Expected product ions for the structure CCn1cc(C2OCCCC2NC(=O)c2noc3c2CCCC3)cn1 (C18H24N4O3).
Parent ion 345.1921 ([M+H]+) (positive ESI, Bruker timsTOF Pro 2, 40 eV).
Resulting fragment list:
179.1185 100 C10H15N2O+
151.0872 32 C8H11N2O+
150.0792 3 C8H10N2O+
150.0557 5 C8H8NO2+
149.1081 3 C9H13N2+
137.0722 4 C7H9N2O+
135.0920 4 C8H11N2+
124.0760 4 C7H10NO+
123.0923 12 C7H11N2+
123.0556 2 C6H7N2O+
109.0766 47 C6H9N2+
97.0762 5 C5H9N2+
81.0451 5 C4H5N2+
Collision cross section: 186.1
